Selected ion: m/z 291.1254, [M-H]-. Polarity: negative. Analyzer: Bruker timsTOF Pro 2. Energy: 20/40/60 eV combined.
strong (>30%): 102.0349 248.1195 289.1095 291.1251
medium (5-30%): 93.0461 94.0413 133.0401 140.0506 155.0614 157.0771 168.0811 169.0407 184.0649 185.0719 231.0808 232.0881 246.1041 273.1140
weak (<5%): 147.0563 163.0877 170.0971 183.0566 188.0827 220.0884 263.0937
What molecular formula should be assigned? C17H16N4O. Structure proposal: N#Cc1cccc(C2(NC(=O)CCc3cnccn3)CC2)c1.
